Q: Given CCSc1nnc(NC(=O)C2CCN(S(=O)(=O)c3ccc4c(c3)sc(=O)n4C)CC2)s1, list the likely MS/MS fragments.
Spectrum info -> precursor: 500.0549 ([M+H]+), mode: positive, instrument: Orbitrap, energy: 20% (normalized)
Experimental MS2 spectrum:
| m/z | rel. int. |
|---|---|
| 162.0154 | 44 |
| 227.9798 | 4 |
| 257.0048 | 7 |
| 311.0523 | 48 |
| 339.0467 | 43 |
| 500.0546 | 100 |
